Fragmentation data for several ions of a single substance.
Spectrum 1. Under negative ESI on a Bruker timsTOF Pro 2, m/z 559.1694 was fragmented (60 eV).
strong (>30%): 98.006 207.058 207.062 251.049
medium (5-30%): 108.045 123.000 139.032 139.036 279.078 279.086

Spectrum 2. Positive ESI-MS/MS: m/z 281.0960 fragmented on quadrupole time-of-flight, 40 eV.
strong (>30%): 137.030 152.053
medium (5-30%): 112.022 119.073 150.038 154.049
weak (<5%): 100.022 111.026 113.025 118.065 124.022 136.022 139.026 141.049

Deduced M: 280.0883 from 559.1694 as [2M-H]-, 280.0887 from 281.0960 as [M+H]+.
{"formula": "C13H16N2O3S", "fragments": "from the [M+H]+ precursor, 154.049 C7H8NO3+; 152.053 C8H10NS+; 150.038 C8H8NS+; 137.030 C7H7NS+; 112.022 C5H6NS+", "smiles": "Cc1csc(C2(NC(=O)C3CC3C(=O)O)CCC2)n1"}
